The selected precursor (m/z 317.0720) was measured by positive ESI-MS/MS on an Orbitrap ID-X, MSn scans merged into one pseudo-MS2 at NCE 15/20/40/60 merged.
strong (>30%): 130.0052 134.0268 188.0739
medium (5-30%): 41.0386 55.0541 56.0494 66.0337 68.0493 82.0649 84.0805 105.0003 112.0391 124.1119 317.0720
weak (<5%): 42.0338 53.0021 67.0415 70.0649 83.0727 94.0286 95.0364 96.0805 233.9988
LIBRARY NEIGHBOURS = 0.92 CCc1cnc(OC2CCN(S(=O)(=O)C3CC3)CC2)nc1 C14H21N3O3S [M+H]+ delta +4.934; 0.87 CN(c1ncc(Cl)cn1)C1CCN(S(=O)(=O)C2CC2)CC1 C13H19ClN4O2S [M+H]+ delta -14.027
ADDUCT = [M+H]+
CANDIDATE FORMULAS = C12H17N2O4PS (+0.2 ppm), C13H17ClN2O3S (-0.4 ppm), C9H7F3N8O2 (+1.0 ppm), C12H14F5O2P (-1.4 ppm), C10H18ClFN2O4S (-4.0 ppm); 39 CHNOPSFCl formulas within 5 ppm
FORMULA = C13H17ClN2O3S
PRECURSOR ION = C13H18ClN2O3S+
SMILES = c1(Cl)cnccc1OC1CCN(S(=O)(=O)C2CC2)CC1
